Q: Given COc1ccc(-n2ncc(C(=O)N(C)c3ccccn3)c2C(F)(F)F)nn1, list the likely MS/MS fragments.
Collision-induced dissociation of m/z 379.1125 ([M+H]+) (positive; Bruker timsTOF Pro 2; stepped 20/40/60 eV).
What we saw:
379.1141 <100> <C16H14F3N6O2+>
284.0765 <75> <C11H9F3N5O+>
271.0447 <59> <C10H6F3N4O2+>
359.1076 <23> <C16H13F2N6O2+>
251.0386 <15> <C10H5F2N4O2+>
223.0440 <12>
135.0562 <11>
176.0444 <9>
78.0343 <9> <C5H4N+>
109.0401 <5> <C5H5N2O+>
213.0517 <4>
226.0226 <4> <C9H3F3N3O+>
Collision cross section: 183.4
